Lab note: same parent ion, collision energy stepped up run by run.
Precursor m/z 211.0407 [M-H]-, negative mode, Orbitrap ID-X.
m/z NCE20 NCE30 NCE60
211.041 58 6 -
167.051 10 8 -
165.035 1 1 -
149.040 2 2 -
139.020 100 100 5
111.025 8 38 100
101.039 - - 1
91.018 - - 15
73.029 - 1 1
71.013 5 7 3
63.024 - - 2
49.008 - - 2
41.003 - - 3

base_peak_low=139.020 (C7H4FO2-); base_peak_high=111.025 (C6H4FO-)
Q: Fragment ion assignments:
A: 139.020 C7H4FO2-; 111.025 C6H4FO-; 91.018 C6H3O-
Q: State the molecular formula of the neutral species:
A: C10H9FO4
Q: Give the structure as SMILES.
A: O=C(O)C1CC(O)c2cc(F)ccc2O1
